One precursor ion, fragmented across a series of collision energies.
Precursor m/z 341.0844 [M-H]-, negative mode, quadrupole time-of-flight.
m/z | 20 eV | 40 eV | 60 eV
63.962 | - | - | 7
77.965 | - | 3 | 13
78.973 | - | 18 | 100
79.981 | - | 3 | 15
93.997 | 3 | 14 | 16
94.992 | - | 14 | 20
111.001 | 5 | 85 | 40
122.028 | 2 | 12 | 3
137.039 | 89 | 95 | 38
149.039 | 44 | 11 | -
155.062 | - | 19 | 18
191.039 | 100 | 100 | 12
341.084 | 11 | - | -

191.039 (C10H8ClN2-) rules the low-energy spectrum, and 78.973 (HNO2S-) rules the high-energy one.
{"fragments": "191.039 C10H8ClN2-, 155.062 C10H7N2-, 149.039 C4H9N2O2S-, 137.039 C3H9N2O2S-, 122.028 C3H8NO2S-, 111.001 C6H4Cl-, 94.992 H3N2O2S-, 93.997 CH4NO2S-", "formula": "C14H19ClN4O2S", "name": "{[2-(4-chlorophenyl)-2-(1H-imidazol-1-yl)ethyl]sulfamoyl}(propyl)amine", "smiles": "CCCNS(=O)(=O)NCC(c1ccc(Cl)cc1)n1ccnc1"}
